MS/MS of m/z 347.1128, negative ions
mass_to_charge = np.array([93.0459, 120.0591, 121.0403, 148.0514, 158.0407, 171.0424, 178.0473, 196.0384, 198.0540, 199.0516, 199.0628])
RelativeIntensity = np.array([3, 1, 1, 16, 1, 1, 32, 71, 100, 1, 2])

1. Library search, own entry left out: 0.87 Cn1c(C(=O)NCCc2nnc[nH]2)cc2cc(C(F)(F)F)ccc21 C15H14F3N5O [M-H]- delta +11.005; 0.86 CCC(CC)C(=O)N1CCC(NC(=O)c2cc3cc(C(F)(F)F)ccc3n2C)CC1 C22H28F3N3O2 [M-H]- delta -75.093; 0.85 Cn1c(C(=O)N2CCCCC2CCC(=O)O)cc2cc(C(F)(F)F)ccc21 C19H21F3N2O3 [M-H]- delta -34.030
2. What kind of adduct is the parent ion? [M-H]-
3. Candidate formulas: C17H15F3N4O (+0.8 ppm), C10H21FN2O10 (+5.9 ppm), C19H18F2O4 (+7.9 ppm); 91 CHNOPSFCl formulas within 10 ppm
4. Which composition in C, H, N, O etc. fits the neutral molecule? C17H15F3N4O
5. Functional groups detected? amide; benzene ring; indole; pyrimidine; trifluoromethyl
6. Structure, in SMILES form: FC(F)(F)c1ccc2c(c1)cc(C(=O)NCc1ccnc(C)n1)n2C
7. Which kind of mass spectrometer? Bruker timsTOF Pro 2
8. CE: 40 eV
9. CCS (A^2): 183.5
